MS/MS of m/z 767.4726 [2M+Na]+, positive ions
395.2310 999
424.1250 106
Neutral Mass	372.2413
Formula	C22H32N2O3
Fragments	395.2310 C22H32N2NaO3+
Instrument	Bruker timsTOF Pro 2
Collision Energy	40 eV
Ccs	282.1
